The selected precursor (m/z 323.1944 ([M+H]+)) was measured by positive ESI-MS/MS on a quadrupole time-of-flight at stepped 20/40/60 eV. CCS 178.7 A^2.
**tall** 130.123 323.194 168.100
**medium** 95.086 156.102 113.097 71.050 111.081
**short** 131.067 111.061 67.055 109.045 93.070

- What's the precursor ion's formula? C15H26F3N2O2+
- Which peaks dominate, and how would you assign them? 168.100 C7H13F3N+; 156.102 C8H14NO2+; 130.123 C7H16NO+; 113.097 C7H13O+; 95.086 C7H11+
- What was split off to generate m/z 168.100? C8H13NO2
- Empirical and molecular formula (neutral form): C15H25F3N2O2
- Contained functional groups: urea, trifluoromethyl
- Candidate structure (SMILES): O=C(NCCC1CCCCO1)NC1CCC(C(F)(F)F)CC1
